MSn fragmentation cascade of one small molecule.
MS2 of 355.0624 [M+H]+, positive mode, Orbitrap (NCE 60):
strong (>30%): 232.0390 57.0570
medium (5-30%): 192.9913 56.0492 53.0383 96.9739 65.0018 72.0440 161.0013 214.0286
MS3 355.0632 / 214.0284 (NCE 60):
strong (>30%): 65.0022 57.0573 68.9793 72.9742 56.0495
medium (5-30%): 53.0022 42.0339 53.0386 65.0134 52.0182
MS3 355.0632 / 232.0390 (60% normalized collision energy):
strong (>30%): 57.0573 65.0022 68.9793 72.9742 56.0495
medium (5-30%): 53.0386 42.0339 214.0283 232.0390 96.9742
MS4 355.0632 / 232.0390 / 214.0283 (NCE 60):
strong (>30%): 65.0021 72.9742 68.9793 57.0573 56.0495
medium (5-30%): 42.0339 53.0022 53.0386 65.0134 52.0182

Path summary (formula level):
C14H16ClN4O3S+, minus C7H8ClN gives C7H8N3O3S+
formula	C14H15ClN4O3S
smiles	Cc1ccc(Cl)cc1NC(=O)c1cc2n(n1)CCN(C)S2(=O)=O
